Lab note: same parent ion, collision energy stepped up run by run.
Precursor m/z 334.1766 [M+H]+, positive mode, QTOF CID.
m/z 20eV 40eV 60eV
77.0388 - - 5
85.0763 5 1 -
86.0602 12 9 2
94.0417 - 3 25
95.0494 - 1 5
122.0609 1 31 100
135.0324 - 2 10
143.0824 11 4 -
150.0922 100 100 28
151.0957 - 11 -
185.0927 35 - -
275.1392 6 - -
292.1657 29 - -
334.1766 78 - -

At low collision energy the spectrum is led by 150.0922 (C9H12NO+); at high energy, 122.0609 (C7H8NO+) takes over.
Fragment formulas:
292.1657 C15H22N3O3+; 185.0927 C8H13N2O3+; 150.0922 C9H12NO+; 143.0824 C6H11N2O2+; 122.0609 C7H8NO+; 86.0602 C4H8NO+
What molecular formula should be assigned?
C17H23N3O4
Propose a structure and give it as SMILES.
CCOc1ccc(N2CC(C(=O)NCCNC(C)=O)CC2=O)cc1
So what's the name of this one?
N-(2-{[1-(4-ethoxyphenyl)-5-oxopyrrolidin-3-yl]formamido}ethyl)acetamide
